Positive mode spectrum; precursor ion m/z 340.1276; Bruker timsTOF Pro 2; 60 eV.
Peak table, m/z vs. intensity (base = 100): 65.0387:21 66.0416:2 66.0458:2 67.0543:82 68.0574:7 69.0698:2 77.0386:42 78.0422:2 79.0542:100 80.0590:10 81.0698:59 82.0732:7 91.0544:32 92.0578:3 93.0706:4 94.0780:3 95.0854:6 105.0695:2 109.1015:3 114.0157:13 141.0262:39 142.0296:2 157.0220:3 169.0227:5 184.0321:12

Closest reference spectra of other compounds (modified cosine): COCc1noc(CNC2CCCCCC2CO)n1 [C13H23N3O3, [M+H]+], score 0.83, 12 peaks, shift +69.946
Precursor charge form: [M+H]+
neutral_monoisotopic_mass: 339.1195
Formulas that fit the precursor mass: C9H16F3N9S (+0.5 ppm), C14H21F3NO3P (-2.3 ppm), C16H16F3N3O2 (+2.5 ppm), C10H21N5O6S (-2.7 ppm), C9H21F3N3O5P (+9.5 ppm); 64 CHNOPSFCl formulas within 10 ppm
Give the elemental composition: C16H16F3N3O2
Formula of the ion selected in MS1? C16H17F3N3O2+
Give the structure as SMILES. O=c1[nH]c(C(F)(F)F)ccc1-c1noc(C2(C3CCC3)CCC2)n1
